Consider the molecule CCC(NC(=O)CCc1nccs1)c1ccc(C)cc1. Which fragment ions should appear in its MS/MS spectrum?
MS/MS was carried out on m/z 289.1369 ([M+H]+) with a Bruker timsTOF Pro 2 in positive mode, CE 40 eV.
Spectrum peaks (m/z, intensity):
77.039   23 (C6H5+); 79.055   26 (C6H7+); 103.055   22 (C8H7+);
105.070   999 (C8H9+); 112.022   59 (C5H6NS+); 133.102   58 (C10H13+);
140.017   115 (C6H6NOS+)
